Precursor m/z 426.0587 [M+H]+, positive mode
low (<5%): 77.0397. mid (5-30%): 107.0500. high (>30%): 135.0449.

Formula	C20H15N3O4S2
Groups	amide; methoxy; benzene ring; furan; thiophene; thiazole
Smiles	COc1ccc(C(=O)Nc2nc(-c3cccs3)c(NC(=O)c3ccco3)s2)cc1
Name	N-[2-(4-methoxybenzamido)-4-(thiophen-2-yl)-1,3-thiazol-5-yl]furan-2-carboxamide
Instrument	Bruker timsTOF Pro 2
Collision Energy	40 eV
Ccs	282.7
